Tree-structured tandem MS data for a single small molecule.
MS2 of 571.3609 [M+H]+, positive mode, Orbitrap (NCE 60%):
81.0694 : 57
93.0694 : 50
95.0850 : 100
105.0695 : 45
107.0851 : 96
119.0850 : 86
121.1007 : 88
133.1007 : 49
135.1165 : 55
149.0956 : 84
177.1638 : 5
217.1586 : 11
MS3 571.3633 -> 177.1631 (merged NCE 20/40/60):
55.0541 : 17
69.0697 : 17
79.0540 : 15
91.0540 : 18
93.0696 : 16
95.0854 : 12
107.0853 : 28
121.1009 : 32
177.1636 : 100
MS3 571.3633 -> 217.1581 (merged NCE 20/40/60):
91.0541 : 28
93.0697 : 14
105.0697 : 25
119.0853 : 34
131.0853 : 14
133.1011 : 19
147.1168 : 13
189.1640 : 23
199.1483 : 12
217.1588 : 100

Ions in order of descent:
C34H51O7+ -(C21H30O7)-> C13H21+
C34H51O7+ -(C19H30O6)-> C15H21O+
1. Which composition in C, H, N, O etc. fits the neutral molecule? C34H50O7
2. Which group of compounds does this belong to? Triterpenoids
3. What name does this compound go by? carbenoxolone
4. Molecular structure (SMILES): CC1(C(=O)O)CCC2(C)CCC3(C)C(=CC(=O)C4C5(C)CCC(OC(=O)CCC(=O)O)C(C)(C)C5CCC43C)C2C1
